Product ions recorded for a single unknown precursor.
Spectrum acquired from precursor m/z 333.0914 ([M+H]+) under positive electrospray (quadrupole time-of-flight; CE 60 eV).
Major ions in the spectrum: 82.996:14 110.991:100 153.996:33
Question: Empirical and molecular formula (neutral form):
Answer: C16H16N2O4S
Question: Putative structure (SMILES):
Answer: NC(=O)c1ccc(C(=O)N2CCOc3ccccc3C2CO)s1
